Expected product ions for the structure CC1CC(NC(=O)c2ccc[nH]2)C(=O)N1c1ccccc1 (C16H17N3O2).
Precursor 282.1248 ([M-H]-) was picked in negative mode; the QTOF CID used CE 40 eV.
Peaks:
++ [5-30%]: 66.036 [C4H4N-], 78.034 [C5H4N-], 91.030 [C5H3N2-], 109.041 [C5H5N2O-], 119.061 [C7H7N2-], 135.056 [C7H7N2O-], 148.027 [C7H4N2O2-]
+++ [>30%]: 92.051 [C6H6N-]
